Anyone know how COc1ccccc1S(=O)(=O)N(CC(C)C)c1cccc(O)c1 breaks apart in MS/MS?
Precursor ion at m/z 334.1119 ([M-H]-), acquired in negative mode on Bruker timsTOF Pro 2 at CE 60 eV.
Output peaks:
strong (>30%): 120.046 181.053
medium (5-30%): 77.040 194.060 153.057 93.035 182.061 194.064
weak (<5%): 153.061 107.036 118.029 162.098 217.019
CCS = 176.6
